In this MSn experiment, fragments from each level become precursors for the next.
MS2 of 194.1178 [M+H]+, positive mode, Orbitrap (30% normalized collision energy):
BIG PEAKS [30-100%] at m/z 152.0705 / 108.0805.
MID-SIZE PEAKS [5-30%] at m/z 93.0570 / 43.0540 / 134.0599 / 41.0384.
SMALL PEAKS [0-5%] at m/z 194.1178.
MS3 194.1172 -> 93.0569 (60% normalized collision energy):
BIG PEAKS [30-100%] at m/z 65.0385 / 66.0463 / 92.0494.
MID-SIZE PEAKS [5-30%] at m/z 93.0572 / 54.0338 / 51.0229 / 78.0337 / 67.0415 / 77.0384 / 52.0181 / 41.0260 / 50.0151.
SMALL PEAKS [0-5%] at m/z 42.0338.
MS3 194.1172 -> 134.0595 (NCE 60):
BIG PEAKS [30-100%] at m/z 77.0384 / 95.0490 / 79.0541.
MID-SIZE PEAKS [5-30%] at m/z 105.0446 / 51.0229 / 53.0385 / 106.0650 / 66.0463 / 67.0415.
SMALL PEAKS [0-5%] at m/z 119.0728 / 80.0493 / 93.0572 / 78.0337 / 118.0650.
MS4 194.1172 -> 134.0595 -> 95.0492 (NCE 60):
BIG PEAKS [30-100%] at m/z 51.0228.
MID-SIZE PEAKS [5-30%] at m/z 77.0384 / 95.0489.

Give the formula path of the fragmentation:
C11H16NO2+ -(C5H9O2)-> C6H7N+
C11H16NO2+ -(C3H8O)-> C8H8NO+ -(C2HN)-> C6H7O+
formula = C11H15NO2
name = 2-methyl-3-[(propan-2-yl)amino]benzoic acid
smiles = Cc1c(NC(C)C)cccc1C(=O)O
